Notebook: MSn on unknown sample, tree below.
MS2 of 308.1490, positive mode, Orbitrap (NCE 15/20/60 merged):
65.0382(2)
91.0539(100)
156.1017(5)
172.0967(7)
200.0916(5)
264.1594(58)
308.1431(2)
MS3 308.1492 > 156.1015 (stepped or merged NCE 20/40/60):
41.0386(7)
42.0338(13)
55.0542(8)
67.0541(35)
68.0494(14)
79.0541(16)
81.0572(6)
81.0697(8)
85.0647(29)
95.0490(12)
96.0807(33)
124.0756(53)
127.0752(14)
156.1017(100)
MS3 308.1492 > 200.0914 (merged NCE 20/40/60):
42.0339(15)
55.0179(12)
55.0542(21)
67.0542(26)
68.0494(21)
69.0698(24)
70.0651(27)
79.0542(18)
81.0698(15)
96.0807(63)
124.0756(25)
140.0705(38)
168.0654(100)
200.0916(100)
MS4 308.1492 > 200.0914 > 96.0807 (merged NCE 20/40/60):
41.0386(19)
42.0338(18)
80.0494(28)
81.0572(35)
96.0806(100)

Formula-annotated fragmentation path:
C16H22NO5+ -(C8H8O3)-> C8H14NO2+
C16H22NO5+ -(C7H8O)-> C9H14NO4+ -(C3H4O4)-> C6H10N+
Q: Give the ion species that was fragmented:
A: [M+H]+
Q: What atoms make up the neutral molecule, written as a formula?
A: C16H21NO5
Q: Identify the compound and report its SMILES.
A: c1cccc(COC(=O)N2CC(C(=O)OC)CCC2CO)c1
